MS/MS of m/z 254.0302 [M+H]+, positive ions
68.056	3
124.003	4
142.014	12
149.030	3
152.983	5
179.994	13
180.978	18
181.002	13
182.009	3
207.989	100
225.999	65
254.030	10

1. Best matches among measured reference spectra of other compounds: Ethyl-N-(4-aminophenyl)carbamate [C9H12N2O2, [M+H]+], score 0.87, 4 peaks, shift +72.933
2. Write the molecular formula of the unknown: C11H11NO2S2
3. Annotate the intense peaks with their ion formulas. 225.999 C9H8NO2S2+, 207.989 C9H6NOS2+, 180.978 C8H5OS2+
4. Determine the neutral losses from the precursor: C2H4 (ethylene) to 225.999; C2H6O (ethanol) to 207.989
5. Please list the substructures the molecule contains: ester, thiophene
6. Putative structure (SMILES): O=C(OCC)c1c(-c2cccs2)csc1N
7. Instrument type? Orbitrap ID-X
8. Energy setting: 30% (normalized)
